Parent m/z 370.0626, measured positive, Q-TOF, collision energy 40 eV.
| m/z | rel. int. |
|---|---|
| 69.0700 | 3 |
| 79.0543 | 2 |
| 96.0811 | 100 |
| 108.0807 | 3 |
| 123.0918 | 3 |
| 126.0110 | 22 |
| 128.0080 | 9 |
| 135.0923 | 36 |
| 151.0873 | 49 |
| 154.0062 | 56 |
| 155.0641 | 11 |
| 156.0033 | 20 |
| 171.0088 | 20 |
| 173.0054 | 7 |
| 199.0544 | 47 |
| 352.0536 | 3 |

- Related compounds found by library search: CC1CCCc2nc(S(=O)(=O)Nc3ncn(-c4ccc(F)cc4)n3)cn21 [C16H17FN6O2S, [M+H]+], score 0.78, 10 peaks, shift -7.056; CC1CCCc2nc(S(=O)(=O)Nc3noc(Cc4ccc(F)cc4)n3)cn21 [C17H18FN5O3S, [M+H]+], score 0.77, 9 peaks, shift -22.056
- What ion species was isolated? [M+H]+
- Formulas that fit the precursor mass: C12H19NO8S2 (+0.3 ppm), C15H16ClN3O4S (+0.9 ppm), C10H14Cl2FN7O3 (+9.2 ppm); 152 CHNOPSFCl formulas within 10 ppm
- Molecular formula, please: C15H16ClN3O4S
- Which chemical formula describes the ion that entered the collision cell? C15H17ClN3O4S+
- Can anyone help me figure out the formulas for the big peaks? 352.0536 C15H15ClN3O3S+; 199.0544 C8H11N2O2S+; 155.0641 C7H11N2S+; 154.0062 C7H5ClNO+; 135.0923 C8H11N2+; 126.0110 C6H5ClN+; 123.0918 C7H11N2+; 69.0700 C5H9+
- Which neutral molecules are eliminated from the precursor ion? H2O (water) to 352.0536
- Structure, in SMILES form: CC1CCCc2nc(S(=O)(=O)Nc3ccc(Cl)c(C(=O)O)c3)cn21
